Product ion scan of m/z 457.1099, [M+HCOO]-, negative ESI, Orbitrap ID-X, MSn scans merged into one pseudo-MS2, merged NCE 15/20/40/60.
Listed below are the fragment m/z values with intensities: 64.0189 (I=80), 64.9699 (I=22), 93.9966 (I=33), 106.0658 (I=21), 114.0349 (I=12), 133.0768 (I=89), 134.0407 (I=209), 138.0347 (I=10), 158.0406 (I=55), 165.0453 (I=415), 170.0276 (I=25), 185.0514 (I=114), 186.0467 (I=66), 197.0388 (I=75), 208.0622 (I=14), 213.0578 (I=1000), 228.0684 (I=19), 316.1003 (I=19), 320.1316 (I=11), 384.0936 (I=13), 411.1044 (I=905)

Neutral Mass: 412.1118
Formula: C19H17FN6O2S
Neutral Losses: CH2O2 (formic acid from the adduct) to 411.1044
Smiles: CNS(=O)(=O)c1ccc(CNc2ccc3nnc(-c4ccccc4F)n3n2)cc1
